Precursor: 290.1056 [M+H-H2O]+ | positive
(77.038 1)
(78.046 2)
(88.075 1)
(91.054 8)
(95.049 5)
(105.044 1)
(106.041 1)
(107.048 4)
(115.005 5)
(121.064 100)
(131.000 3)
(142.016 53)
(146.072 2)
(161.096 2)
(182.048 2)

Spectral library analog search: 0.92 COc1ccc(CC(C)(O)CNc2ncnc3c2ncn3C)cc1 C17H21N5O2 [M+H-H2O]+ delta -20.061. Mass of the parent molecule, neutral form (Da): 307.1088. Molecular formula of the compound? C15H18ClN3O2. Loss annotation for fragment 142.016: C10H12O. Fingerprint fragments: 121.064 = methoxybenzyl, 91.054 = benzyl/tropylium. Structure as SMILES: COc1ccc(CC(C)(O)CNc2ncc(Cl)cn2)cc1. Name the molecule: 1-[(5-Chloropyrimidin-2-yl)amino]-3-(4-methoxyphenyl)-2-methylpropan-2-ol. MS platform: Orbitrap ID-X. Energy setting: 60% (normalized).
